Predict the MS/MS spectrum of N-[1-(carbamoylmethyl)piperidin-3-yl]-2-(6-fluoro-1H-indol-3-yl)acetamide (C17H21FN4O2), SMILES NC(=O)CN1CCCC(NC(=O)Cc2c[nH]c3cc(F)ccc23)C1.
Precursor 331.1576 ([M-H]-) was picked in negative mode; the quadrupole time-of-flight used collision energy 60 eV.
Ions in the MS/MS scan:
* 146.0373 | 0.21
* 146.0418 | 1.00
* 148.0571 | 0.17
* 286.1322 | 0.07
CCS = 182.8
